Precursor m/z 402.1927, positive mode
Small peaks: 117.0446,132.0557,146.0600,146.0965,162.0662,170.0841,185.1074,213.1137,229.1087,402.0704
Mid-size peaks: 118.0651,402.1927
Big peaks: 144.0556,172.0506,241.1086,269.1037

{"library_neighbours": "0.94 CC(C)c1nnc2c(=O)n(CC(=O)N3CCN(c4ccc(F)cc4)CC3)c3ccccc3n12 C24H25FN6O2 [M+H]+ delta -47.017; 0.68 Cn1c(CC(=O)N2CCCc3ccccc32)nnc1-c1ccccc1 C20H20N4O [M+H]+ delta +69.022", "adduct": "[M+H]+", "candidate_formulas": "C15H25ClFN9O (-0.1 ppm), C12H28FN7O5S (-0.6 ppm), C23H23N5O2 (+0.6 ppm); 43 CHNOPSFCl formulas within 5 ppm", "formula": "C23H23N5O2", "fragments": "269.1037 C14H13N4O2+, 241.1086 C13H13N4O+, 229.1087 C12H13N4O+, 118.0651 C8H8N+", "rdbe": "15", "smiles": "CCCc1nnc2c(=O)n(CC(=O)N3CCCc4ccccc43)c3ccccc3n12", "instrument": "Orbitrap ID-X", "collision_energy": "stepped or merged NCE 20/30/60"}
